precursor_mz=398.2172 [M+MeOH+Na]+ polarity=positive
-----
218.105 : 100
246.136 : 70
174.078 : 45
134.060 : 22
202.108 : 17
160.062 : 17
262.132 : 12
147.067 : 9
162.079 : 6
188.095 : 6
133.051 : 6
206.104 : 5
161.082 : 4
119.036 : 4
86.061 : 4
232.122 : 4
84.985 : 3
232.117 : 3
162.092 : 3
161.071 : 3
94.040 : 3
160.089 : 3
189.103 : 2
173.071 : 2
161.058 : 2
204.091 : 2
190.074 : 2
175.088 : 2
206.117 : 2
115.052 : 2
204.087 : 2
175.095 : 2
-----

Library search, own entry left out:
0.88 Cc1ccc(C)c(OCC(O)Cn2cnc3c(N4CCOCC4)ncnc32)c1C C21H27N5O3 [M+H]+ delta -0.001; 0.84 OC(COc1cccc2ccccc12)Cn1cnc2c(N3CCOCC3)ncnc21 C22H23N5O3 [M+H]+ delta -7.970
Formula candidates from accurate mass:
C12H31Cl2N7 (-0.1 ppm), C9H27FN9O2P (+2.4 ppm), C18H25N5O2 (+2.7 ppm), C15H29ClF3N3 (+4.5 ppm), C15H31F2NO3S (+7.3 ppm); 28 CHNOPSFCl formulas within 10 ppm
Molecular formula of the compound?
C18H25N5O2
Molecular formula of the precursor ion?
C19H29N5NaO3+
Label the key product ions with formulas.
246.136 C12H16N5O+; 218.105 C10H12N5O+; 202.108 C10H12N5+; 188.095 C9H10N5+; 134.060 C8H8NO+; 86.061 C4H8NO+
Ring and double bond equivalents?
9
Proposed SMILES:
N#Cc1ccc(N2CCC(NC(=O)N3CCC(CO)CC3)CC2)nc1
MS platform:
Bruker timsTOF Pro 2
Collision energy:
60 eV
CCS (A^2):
190.9
